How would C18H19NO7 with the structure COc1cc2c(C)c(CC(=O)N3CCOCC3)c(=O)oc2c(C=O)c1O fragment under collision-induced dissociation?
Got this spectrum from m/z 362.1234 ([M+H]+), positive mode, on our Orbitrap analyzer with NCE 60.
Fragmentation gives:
88.0757, 3 C4H10NO+
176.0469, 15 C10H8O3+
191.0340, 6 C10H7O4+
204.0419, 3 C11H8O4+
217.0499, 4 C12H9O4+
219.0653, 100 C12H11O4+
235.0602, 33 C12H11O5+
247.0601, 73 C13H11O5+
